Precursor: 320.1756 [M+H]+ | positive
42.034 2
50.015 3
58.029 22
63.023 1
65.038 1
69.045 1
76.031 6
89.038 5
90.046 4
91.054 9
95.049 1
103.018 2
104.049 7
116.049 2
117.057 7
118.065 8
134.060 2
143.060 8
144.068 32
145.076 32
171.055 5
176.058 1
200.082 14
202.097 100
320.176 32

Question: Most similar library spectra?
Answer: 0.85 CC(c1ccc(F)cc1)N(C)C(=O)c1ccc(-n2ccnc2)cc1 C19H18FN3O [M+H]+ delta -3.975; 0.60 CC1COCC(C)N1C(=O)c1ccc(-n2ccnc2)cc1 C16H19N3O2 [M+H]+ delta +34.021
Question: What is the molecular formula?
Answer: C20H21N3O
Question: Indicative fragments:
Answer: 91.054 = benzyl/tropylium
Question: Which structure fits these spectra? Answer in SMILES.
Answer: c1(C)ccc(C(C)N(C)C(=O)c2ccc(-n3ccnc3)cc2)cc1
Question: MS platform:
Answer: Orbitrap ID-X, MSn scans merged into one pseudo-MS2
Question: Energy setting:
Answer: merged NCE 20/40/45/60
